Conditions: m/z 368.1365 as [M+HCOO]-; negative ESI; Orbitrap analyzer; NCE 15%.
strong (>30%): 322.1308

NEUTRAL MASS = 323.1382
CANDIDATE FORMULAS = C17H17N5O2 (+0.2 ppm), C11H22ClF4N3O (-1.4 ppm), C17H25NOS2 (+1.7 ppm), C9H21N7O4S (+2.2 ppm); 17 CHNOPSFCl formulas within 5 ppm
FORMULA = C17H17N5O2
FRAGMENTS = 322.1308 C17H16N5O2-
SMILES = COC(C(=O)Nc1cccc(-c2nnnn2C)c1)c1ccccc1
